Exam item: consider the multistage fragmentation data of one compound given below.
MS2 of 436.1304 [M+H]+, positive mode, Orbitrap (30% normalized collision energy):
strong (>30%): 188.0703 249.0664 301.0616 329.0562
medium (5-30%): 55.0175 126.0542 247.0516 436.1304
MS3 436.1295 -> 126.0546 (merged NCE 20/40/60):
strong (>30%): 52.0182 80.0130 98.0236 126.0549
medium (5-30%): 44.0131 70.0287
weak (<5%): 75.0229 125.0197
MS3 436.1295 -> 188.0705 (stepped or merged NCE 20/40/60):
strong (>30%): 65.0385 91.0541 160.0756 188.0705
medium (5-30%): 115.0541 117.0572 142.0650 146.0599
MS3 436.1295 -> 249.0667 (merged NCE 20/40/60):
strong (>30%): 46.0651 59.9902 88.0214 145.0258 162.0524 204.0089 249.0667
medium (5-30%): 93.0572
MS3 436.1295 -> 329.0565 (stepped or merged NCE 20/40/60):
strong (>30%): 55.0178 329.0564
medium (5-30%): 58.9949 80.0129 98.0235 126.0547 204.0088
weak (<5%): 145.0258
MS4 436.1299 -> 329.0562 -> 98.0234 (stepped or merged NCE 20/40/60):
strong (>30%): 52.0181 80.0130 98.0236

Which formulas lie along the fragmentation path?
C21H21F3N3O2S+ -(C15H13F3N2S)-> C6H8NO2+
C21H21F3N3O2S+ -(C10H11F3N2S)-> C11H10NO2+
C21H21F3N3O2S+ -(C11H9NO2)-> C10H12F3N2S+
C21H21F3N3O2S+ -(C7H9N)-> C14H12F3N2O2S+ -(C10H8F3NS)-> C4H4NO2+
Formula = C21H20F3N3O2S
Smiles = CCN1C(=O)C(CC(=O)Nc2cccc(C)c2)SC1=Nc1cccc(C(F)(F)F)c1
